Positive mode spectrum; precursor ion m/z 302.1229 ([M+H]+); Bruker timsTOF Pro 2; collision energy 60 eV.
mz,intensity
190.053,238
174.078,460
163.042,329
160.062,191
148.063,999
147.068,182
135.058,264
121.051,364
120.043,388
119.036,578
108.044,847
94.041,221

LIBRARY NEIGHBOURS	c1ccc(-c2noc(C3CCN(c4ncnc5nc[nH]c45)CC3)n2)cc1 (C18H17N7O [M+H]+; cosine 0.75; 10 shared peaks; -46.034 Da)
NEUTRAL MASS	301.1150
FORMULA	C12H14F3N5O
SMILES	CC1(C)CN(c2ncnc3nc[nH]c23)CC(C(F)(F)F)O1
NAME	6-[2,2-dimethyl-6-(trifluoromethyl)morpholin-4-yl]-7H-purine
